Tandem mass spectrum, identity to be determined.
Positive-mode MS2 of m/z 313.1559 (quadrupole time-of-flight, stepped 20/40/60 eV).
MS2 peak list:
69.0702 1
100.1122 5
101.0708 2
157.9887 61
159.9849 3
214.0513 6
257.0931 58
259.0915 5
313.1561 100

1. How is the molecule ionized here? [M+Na]+
2. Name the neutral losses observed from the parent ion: C4H8 (butene) to 257.0931
3. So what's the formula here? C13H26N2O3S
4. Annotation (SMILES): CC(C1CC1)N(C)C(=O)NCCS(=O)(=O)C(C)(C)C
